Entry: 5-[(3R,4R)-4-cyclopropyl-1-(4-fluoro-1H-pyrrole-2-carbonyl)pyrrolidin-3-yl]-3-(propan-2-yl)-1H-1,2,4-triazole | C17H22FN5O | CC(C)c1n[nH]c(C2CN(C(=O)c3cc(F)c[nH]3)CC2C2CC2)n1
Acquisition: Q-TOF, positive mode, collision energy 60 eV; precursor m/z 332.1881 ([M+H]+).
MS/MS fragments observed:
strong (>30%): 150.1030 [C8H12N3+] 192.1504 138.1032 162.1031 112.0873 [C5H10N3+] 176.1189 112.0196 [C5H3FNO+] 125.0952
medium (5-30%): 164.1191 135.0797 108.0559 [C5H6N3+] 84.0244 [C4H3FN+] 124.0872 [C6H10N3+] 190.1349 178.1340 [C10H16N3+] 96.0558 [C4H6N3+] 123.0833 110.0968 [C7H12N+] 97.0640 188.1191
